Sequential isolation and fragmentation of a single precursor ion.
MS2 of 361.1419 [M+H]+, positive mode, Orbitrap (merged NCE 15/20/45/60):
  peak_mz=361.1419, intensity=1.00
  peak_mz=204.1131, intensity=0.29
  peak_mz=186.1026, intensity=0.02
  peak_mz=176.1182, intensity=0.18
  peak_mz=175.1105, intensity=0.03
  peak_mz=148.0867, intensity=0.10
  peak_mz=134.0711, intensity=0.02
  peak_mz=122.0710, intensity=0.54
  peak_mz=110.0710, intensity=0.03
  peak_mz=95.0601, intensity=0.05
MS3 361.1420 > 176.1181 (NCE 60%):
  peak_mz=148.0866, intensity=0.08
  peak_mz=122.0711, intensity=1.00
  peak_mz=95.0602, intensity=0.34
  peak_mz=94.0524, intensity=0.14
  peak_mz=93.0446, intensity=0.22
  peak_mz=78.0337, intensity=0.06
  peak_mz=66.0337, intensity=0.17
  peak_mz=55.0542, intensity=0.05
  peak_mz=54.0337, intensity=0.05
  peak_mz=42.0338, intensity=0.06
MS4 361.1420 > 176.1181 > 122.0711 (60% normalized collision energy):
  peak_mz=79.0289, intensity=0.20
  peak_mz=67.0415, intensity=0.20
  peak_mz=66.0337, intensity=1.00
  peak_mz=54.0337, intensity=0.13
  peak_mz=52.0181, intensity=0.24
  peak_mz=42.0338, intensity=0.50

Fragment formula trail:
C18H22ClN4O2+ -(C8H8ClNO2)-> C10H14N3+ -(C4H6)-> C6H8N3+
Identify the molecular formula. C18H21ClN4O2. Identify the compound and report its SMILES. c1(C)ccc(N2CCC(C(=O)Nc3cc(Cl)ccc3OC)CC2)nn1.
